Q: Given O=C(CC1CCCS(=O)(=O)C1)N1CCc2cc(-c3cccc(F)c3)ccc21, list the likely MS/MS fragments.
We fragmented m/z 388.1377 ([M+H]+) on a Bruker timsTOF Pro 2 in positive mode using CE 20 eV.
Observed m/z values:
m/z: 147.0482; intensity: 9; label: C6H11O2S+
m/z: 175.0431; intensity: 77; label: C7H11O3S+
m/z: 214.1034; intensity: 31; label: C14H13FN+
m/z: 388.1381; intensity: 100; label: C21H23FNO3S+
